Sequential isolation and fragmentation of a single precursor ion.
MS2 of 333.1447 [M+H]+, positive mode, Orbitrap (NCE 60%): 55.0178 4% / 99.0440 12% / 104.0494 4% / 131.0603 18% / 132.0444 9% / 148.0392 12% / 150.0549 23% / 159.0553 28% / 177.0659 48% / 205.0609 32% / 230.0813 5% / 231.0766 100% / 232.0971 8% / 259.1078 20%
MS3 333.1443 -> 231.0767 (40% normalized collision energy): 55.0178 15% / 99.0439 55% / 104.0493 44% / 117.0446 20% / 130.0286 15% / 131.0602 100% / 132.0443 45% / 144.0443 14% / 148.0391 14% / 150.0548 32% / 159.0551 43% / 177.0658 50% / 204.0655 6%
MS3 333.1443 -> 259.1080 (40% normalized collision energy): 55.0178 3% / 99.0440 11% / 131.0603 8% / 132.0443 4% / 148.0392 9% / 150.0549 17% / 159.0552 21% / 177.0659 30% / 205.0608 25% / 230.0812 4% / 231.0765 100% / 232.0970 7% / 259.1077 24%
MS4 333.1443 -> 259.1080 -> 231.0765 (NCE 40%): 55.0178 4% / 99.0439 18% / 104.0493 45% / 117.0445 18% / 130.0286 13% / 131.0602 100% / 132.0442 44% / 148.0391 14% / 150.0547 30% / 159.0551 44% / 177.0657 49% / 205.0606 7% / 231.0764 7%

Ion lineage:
C17H21N2O5+ -(C5H10O2)-> C12H11N2O3+
C17H21N2O5+ -(C3H6O2)-> C14H15N2O3+ -(C2H4)-> C12H11N2O3+
Formula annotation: C17H20N2O5
Which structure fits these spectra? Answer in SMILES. CCOC(=O)C(CC)c1cc2n(c(=O)c1C#N)CCC21OCCO1
